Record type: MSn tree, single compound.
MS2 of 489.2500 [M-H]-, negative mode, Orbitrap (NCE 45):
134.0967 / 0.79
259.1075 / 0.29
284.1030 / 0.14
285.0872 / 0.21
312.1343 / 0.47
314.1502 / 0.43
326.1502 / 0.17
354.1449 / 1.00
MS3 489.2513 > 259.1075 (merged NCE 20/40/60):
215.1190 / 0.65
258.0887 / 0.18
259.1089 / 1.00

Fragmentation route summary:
C28H33N4O4- -(C14H18N2O)-> C14H15N2O3-
formula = C28H34N4O4
smiles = CC(C)c1ccc(NC(=O)CN2C(=O)C3CCCCN3c3ccc(C(=O)N4CCOCC4)cc32)cc1
